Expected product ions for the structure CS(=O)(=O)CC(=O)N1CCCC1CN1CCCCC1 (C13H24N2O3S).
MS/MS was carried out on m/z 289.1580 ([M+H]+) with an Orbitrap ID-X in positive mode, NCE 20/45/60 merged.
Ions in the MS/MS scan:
67.0541:27[C5H7+] 68.0492:94[C4H6N+] 82.0649:88[C5H8N+] 83.0727:136[C5H9N+] 84.0807:203[C5H10N+] 86.0963:44[C5H12N+] 97.0884:187[C6H11N+] 98.0963:184[C6H12N+] 125.0835:599[C7H11NO+] 140.0707:195 169.1702:161[C10H21N2+] 204.0693:446[C8H14NO3S+] 289.1585:999[C13H25N2O3S+]
